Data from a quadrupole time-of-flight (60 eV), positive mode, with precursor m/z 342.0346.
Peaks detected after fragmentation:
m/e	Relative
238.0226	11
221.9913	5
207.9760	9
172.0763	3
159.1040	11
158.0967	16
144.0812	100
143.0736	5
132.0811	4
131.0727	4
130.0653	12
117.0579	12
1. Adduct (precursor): [M+H]+
2. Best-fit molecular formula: C14H16BrNO4
3. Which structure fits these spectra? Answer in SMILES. OC(=O)COCC(=O)N1CC(C)(C)c2cc(Br)ccc21
